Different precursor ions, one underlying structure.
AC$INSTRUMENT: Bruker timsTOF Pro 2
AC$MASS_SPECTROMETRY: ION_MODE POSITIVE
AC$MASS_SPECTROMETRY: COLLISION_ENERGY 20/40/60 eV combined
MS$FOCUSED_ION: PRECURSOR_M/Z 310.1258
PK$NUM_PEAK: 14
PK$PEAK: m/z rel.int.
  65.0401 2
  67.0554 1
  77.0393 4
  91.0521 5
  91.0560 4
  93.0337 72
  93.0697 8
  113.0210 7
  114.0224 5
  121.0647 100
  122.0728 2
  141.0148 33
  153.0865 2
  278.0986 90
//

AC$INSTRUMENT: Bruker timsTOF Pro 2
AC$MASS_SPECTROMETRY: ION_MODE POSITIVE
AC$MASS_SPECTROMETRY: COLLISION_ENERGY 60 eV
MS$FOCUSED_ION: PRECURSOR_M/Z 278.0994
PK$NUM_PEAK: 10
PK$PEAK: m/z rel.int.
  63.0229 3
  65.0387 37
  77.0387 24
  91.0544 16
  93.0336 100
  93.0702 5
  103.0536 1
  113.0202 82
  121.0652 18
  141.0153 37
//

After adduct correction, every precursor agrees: 309.1185 from 310.1258 as [M+H]+; 309.1183 from 278.0994 as [M+H-CH3OH]+.
Question: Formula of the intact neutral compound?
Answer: C16H17F2NO3
Question: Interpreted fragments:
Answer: from the [M+H]+ precursor, 278.0986 C15H14F2NO2+, 141.0148 C7H3F2O+, 121.0647 C8H9O+, 93.0697 C7H9+, 93.0337 C6H5O+
Question: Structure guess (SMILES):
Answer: COC(=O)C1C2CCC(C2)C1NC(=O)c1cccc(F)c1F
